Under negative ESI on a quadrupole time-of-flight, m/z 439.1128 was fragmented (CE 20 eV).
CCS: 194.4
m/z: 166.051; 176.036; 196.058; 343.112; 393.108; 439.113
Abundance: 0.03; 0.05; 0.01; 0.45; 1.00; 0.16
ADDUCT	[M+HCOO]-
CANDIDATE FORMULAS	C14H23FN4O4S2 (+0.3 ppm), C19H17F3N2O4 (+1.4 ppm), C26H19O2P (+5.9 ppm); 183 CHNOPSFCl formulas within 10 ppm
FORMULA	C19H17F3N2O4
FRAGMENTS	393.108 C19H16F3N2O4-
SMILES	O=C(NCc1cc2c(cc1OC(F)F)OCO2)NC1CCc2cc(F)ccc21
